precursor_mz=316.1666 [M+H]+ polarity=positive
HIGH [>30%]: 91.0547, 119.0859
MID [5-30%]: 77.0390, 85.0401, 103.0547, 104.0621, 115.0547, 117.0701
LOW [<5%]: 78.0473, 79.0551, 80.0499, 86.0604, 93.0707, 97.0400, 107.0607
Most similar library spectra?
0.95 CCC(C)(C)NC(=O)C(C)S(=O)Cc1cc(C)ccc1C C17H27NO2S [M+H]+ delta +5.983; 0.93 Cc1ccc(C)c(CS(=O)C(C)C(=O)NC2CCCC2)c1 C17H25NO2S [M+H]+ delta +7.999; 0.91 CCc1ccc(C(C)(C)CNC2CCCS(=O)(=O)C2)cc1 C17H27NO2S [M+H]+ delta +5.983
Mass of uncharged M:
315.1583
What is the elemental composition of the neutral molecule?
C17H21N3O3
What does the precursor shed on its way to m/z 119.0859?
C8H11N3O3
Annotation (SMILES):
Cc1ccc(C)c(CC(=O)NC2COCC2Oc2cn[nH]c2)c1
Instrument:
Bruker timsTOF Pro 2
Energy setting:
60 eV
Collision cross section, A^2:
170.6
